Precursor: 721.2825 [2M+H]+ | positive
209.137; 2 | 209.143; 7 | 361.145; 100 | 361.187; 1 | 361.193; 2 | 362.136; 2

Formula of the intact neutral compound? C16H20N6O2S. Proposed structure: CC(c1nc(-c2cccs2)no1)N1CCCC(O)(Cn2ccnn2)C1. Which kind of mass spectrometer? Bruker timsTOF Pro 2. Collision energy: 20 eV. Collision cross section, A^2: 248.9.
